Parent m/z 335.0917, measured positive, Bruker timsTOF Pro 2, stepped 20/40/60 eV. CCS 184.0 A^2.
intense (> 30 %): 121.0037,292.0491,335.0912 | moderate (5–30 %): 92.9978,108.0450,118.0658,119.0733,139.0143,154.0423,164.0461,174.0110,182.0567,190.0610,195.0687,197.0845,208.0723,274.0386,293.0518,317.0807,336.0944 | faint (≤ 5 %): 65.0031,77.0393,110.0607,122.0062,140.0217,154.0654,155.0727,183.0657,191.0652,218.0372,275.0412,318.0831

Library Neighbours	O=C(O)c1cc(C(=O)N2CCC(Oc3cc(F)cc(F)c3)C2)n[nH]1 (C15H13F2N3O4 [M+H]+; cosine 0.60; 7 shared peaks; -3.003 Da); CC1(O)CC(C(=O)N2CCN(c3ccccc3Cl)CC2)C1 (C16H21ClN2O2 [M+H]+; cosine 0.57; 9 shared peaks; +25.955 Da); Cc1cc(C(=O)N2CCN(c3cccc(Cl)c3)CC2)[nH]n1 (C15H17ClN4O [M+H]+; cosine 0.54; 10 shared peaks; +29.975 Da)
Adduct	[M+H]+
Neutral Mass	334.0833
Candidate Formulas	C11H24FO4PS2 (+2.0 ppm), C15H15ClN4O3 (+3.5 ppm), C15H18Cl2F2N2 (+8.7 ppm), C8H20FN4O5PS (-9.5 ppm); 99 CHNOPSFCl formulas within 10 ppm
Formula	C15H15ClN4O3
Name	3-[4-(3-chlorophenyl)piperazine-1-carbonyl]-1H-pyrazole-5-carboxylic acid
Smiles	O=C(O)c1cc(C(=O)N2CCN(c3cccc(Cl)c3)CC2)n[nH]1
